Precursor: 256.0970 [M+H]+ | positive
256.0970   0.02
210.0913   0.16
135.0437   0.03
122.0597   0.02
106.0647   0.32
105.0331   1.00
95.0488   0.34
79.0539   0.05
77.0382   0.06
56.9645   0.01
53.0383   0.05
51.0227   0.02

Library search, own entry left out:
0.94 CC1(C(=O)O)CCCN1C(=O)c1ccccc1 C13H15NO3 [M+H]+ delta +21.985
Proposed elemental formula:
C15H13NO3
Key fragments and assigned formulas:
210.0913 C14H12NO+; 106.0647 C7H8N+; 105.0331 C7H5O+; 79.0539 C6H7+; 77.0382 C6H5+
Q: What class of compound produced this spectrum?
Benzene and substituted derivatives / Benzoic acids and derivatives
Name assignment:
(R)-2-Benzamido-2-phenylacetic acid
Assigned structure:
O=C(NC(C(=O)O)c1ccccc1)c1ccccc1
Which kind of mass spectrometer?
Orbitrap ID-X
Which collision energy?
NCE 15/20/60 merged
